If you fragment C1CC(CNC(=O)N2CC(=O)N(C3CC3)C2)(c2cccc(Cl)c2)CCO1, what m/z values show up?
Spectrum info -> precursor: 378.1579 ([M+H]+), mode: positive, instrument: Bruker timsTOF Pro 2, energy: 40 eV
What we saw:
70.066 100
125.016 69
127.055 10
127.087 35
128.062 11
129.072 6
130.078 5
138.995 7
139.032 6
156.093 17
163.032 78
165.047 30
179.063 6
191.063 40
209.074 8
252.079 15
